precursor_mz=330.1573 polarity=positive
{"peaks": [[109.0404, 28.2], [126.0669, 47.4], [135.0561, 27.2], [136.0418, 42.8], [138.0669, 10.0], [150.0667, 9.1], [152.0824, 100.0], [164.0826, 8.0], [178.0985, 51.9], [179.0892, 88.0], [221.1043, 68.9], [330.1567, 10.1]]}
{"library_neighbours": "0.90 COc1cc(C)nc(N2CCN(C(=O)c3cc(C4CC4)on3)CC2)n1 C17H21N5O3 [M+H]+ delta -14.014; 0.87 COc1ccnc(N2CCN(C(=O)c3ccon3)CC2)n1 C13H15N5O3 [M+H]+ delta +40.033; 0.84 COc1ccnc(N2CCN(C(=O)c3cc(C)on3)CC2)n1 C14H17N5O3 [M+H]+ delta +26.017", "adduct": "[M+H]+", "formula": "C16H19N5O3", "precursor_ion": "C16H20N5O3+", "fragments": "221.1043 C10H13N4O2+, 178.0985 C9H12N3O+, 152.0824 C7H10N3O+, 126.0669 C5H8N3O+, 109.0404 C5H5N2O+", "name": "2-[4-(5-cyclopropyl-1,2-oxazole-3-carbonyl)piperazin-1-yl]-4-methoxypyrimidine", "smiles": "COc1ccnc(N2CCN(C(=O)c3cc(C4CC4)on3)CC2)n1", "instrument": "Bruker timsTOF Pro 2", "collision_energy": "40 eV", "ccs": "174.9"}
